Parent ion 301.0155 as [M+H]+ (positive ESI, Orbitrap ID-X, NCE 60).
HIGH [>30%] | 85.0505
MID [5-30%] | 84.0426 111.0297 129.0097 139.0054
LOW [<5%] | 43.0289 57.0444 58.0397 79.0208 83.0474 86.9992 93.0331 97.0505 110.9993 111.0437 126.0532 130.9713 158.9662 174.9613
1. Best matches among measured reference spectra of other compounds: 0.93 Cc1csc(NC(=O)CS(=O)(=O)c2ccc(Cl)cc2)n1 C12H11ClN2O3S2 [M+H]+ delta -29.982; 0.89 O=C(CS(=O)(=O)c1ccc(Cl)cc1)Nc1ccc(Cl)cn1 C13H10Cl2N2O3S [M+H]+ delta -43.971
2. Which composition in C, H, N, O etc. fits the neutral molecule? C10H9ClN4O3S
3. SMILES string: O=C(CS(=O)(=O)c1ccc(Cl)cc1)Nc1ncn[nH]1
4. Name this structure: 2-[(4-chlorophenyl)sulfonyl]-N-(1H-1,2,4-triazol-3-yl)acetamide
